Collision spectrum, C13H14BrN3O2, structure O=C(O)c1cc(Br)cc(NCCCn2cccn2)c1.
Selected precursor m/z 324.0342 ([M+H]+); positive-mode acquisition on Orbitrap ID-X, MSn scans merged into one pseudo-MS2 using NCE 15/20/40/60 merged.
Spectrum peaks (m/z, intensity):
53.038 <0.04> 54.034 <0.05>(C3H4N+) 69.045 <0.05>(C3H5N2+) 81.045 <0.32>(C4H5N2+) 109.076 <1.00>(C6H9N2+) 227.966 <0.04>(C8H7BrNO2+) 306.024 <0.13>(C13H13BrN3O+) 324.034 <0.16>(C13H15BrN3O2+)
